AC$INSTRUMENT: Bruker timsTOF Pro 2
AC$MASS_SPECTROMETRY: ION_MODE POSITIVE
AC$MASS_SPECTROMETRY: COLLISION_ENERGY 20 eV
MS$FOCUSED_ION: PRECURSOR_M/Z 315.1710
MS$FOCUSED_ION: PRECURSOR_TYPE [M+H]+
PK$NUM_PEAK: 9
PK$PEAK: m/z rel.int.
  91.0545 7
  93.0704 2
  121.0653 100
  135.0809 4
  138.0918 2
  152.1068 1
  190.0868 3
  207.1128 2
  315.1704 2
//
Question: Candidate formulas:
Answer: C18H22N2O3 (+2.2 ppm), C16H27O4P (-3.1 ppm), C18H25ClF2 (+7.8 ppm); 36 CHNOPSFCl formulas within 10 ppm
Question: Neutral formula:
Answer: C18H22N2O3
Question: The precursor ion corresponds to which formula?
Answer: C18H23N2O3+
Question: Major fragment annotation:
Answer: 190.0868 C11H12NO2+; 135.0809 C9H11O+; 121.0653 C8H9O+; 91.0545 C7H7+
Question: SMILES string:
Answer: COc1ccc(CCNC(=O)NCc2ccccc2OC)cc1
Question: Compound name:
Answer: 3-[2-(4-methoxyphenyl)ethyl]-1-[(2-methoxyphenyl)methyl]urea
